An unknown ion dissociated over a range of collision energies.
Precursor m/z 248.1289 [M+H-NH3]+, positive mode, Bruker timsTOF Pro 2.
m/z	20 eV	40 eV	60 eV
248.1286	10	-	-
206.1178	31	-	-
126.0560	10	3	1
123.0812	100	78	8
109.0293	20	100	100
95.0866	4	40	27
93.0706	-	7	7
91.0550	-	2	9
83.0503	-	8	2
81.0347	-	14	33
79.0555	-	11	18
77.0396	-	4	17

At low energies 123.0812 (C8H11O+) dominates the spectrum; 109.0293 (C6H5O2+) does so at high energies.
formula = C14H20N2O3
smiles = Cc1cc(C(=O)NC2(CC(N)=O)CCCCC2)co1
